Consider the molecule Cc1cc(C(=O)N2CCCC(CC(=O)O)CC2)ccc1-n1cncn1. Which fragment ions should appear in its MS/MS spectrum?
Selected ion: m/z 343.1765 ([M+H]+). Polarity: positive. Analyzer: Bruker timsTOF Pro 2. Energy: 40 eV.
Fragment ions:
186.067/100
343.178/46
159.056/43
158.071/6
131.061/6
